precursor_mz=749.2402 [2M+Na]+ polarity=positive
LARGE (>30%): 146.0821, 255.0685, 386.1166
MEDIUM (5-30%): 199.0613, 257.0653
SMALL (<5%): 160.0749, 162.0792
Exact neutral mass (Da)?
363.1253
Deduce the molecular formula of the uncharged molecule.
C17H21N3O4S
Report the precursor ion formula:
C34H42N6NaO8S2+
What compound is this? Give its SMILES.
CC(C)Cn1cnc(S(=O)(=O)N2CCCc3cc(C(=O)O)ccc32)c1
Which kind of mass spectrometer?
Bruker timsTOF Pro 2
Collision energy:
60 eV
CCS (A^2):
260.3
